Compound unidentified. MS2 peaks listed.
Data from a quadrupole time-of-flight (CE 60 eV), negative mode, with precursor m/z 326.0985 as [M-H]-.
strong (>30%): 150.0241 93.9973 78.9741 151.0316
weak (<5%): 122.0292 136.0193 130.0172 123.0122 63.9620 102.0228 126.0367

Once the [M-H]- adduct is accounted for, M = 326.0985 + 1.0073 = 327.1058 Da.
formula_candidates=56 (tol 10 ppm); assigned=C14H18FN3O3S; error=+1.5 ppm; rdbe=7
The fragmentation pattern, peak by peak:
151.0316 C7H4FN2O-, loss of C7H13NO2S
130.0172 C7H2N2O-, loss of C7H15FNO2S
122.0292 C3H8NO2S-, loss of C11H9FN2O
93.9973 CH4NO2S-, loss of C13H13FN2O
78.9741 HNO2S-, loss of C14H16FN2O
Annotated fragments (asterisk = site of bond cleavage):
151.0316 *N(*)c1nc2cc(F)ccc2o1
122.0292 *C(*)CNS(C)(=O)=O
93.9973 *NS(C)(=O)=O
78.9741 *NS(*)(=O)=O
Result: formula C14H18FN3O3S, SMILES CS(=O)(=O)NCC1CCN(c2nc3cc(F)ccc3o2)CC1
